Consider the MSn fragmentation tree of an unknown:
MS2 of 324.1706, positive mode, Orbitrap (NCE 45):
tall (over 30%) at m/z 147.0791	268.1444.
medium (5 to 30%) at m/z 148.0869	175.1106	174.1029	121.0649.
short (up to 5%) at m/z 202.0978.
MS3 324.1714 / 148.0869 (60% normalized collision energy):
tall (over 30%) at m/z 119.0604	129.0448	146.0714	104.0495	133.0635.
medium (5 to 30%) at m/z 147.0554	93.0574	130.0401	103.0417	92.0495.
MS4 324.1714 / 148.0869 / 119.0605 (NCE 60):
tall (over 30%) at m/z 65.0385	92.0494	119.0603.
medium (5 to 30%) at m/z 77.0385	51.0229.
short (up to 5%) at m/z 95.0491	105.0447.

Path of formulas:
C19H22N3O2+, minus C11H12O2 gives C8H10N3+, minus CH3N gives C7H7N2+
Ion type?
[M+H]+
What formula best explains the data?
C19H21N3O2
Elucidated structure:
CCC(=O)N=c1n(C)c2ccccc2n1CCOc1ccccc1
